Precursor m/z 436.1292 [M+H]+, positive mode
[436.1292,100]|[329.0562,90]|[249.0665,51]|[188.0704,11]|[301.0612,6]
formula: C21H20F3N3O2S
fragments: 329.0562 C14H12F3N2O2S+; 301.0612 C13H12F3N2OS+; 249.0665 C10H12F3N2S+; 188.0704 C11H10NO2+
smiles: CCN1C(=O)C(CC(=O)Nc2cccc(C)c2)SC1=Nc1cccc(C(F)(F)F)c1
instrument: Orbitrap ID-X
collision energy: NCE 20
